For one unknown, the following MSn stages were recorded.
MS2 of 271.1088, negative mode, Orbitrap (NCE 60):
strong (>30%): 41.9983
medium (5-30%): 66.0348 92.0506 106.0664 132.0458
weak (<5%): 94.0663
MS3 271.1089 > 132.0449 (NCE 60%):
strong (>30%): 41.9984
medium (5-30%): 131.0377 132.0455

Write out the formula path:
C15H15N2O3- -(C7H9NO2)-> C8H6NO-
{"adduct": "[M-H]-", "formula": "C15H16N2O3", "smiles": "Cc1ccc(C(=O)O)cc1NC(=O)C1(C#N)CCCC1"}
